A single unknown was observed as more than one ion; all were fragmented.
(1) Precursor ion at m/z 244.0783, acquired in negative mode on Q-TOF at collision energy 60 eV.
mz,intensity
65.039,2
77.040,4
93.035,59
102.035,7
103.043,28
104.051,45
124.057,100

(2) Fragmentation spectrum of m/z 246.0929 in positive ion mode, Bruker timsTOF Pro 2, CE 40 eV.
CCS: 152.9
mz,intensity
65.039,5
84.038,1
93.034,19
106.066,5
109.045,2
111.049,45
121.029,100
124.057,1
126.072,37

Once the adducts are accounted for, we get 245.0856 from 244.0783 as [M-H]-, 245.0856 from 246.0929 as [M+H]+.
Question: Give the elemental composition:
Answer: C14H12FNO2
Question: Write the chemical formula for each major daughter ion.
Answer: from the [M-H]- precursor, 124.057 C7H7FN-, 103.043 C7H5N-, 102.035 C7H4N-, 77.040 C6H5-
Question: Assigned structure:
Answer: Cc1ccc(NC(=O)c2ccccc2O)cc1F
Question: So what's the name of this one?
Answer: N-(3-fluoro-4-methylphenyl)-2-hydroxybenzamide
